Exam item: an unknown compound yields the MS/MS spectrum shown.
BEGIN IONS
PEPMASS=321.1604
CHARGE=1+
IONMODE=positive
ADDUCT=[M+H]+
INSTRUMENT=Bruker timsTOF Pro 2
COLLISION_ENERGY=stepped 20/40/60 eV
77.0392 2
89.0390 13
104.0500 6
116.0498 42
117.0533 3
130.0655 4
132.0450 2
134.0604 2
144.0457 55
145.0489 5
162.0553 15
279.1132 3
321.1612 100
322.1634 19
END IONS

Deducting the [M+H]+ adduct from the precursor gives 321.1604 - 1.0073 = 320.1531 Da.
Taking C20H20N2O2 from the 34 candidates at 10 ppm (+2.0 ppm error, RDBE 12).
Proposed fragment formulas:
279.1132 C17H15N2O2+, loss of C3H6
162.0553 C9H8NO2+, loss of C11H13N
144.0457 C9H6NO+, loss of C11H15NO
130.0655 C9H8N+, loss of C11H13NO2
116.0498 C8H6N+, loss of C12H15NO2
104.0500 C7H6N+, loss of C13H15NO2
89.0390 C7H5+, loss of C13H16N2O2
Fragment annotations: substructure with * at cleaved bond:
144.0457 *C(=O)c1cccc(CC#N)c1
116.0498 *c1cccc(CC#N)c1
89.0390 *Cc1cccc(*)c1
Hence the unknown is COc1cccc2c1CCCCN2C(=O)c1cccc(CC#N)c1, corresponding to C20H20N2O2.
